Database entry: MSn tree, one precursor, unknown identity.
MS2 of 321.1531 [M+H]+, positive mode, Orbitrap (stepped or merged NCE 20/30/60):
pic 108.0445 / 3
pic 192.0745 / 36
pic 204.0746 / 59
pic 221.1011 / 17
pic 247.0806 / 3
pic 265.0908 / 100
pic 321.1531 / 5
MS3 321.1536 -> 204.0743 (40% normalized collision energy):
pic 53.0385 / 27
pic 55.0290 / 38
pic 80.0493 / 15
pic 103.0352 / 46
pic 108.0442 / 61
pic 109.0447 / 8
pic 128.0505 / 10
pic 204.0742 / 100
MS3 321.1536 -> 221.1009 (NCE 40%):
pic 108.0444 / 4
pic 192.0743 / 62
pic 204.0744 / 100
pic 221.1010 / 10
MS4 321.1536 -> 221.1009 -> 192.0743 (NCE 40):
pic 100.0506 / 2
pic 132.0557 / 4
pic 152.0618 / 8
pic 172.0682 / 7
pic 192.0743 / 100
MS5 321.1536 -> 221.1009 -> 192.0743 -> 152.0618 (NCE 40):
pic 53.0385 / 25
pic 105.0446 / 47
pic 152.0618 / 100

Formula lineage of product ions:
C13H20F3N4O2+ -(C5H11NO2)-> C8H9F3N3+
C13H20F3N4O2+ -(C5H8O2)-> C8H12F3N4+ -(CH3N)-> C7H9F3N3+ -(F2H2)-> C7H7FN3+
Question: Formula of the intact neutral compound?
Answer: C13H19F3N4O2
Question: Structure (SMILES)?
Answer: CC(C)(C)OC(=O)NCc1nnc2n1CC(C(F)(F)F)CC2
